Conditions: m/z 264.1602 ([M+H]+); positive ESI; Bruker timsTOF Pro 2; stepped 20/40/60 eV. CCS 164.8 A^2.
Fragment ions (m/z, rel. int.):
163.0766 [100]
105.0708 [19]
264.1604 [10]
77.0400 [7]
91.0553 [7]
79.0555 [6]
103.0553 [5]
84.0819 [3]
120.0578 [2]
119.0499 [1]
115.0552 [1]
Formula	C15H21NO3
Smiles	COc1c(C)cc(C(=O)N2CCCC2CO)cc1C
